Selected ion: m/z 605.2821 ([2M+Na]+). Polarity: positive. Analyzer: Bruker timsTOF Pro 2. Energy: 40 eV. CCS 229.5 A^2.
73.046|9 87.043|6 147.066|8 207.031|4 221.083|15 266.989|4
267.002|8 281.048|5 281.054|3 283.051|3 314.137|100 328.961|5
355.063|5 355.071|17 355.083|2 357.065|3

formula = C16H21NO4
fragments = 314.137 C16H21NNaO4+, 87.043 C4H7O2+
smiles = Cc1cccc(OCCCC(=O)N2CCC(C(=O)O)C2)c1
